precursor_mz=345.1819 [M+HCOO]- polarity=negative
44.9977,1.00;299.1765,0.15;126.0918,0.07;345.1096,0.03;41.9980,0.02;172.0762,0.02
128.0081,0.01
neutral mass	300.1838
formula	C18H24N2O2
fragments	299.1765 C18H23N2O2-; 126.0918 C7H12NO-
smiles	Cc1ccc(N2CC(NC(=O)C3CCCCC3)CC2=O)cc1
instrument	Orbitrap ID-X
collision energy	merged NCE 15/20/60
